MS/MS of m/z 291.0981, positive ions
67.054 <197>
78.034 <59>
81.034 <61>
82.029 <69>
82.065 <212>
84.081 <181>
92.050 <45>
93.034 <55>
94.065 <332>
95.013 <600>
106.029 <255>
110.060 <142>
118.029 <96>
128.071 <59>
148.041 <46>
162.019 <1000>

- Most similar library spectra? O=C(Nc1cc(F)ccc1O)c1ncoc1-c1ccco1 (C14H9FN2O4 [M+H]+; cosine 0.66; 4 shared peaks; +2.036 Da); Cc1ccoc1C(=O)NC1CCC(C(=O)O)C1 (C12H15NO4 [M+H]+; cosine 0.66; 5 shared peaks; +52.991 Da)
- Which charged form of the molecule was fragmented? [M+H]+
- State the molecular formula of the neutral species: C14H14N2O5
- Can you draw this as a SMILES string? O=C(O)C1CCCN(C(=O)c2cc(-c3ccco3)on2)C1
- Identified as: 1-[5-(furan-2-yl)-1,2-oxazole-3-carbonyl]piperidine-3-carboxylic acid
- Which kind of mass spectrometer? Bruker timsTOF Pro 2
- Which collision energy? 40 eV
- Collision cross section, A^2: 162.8
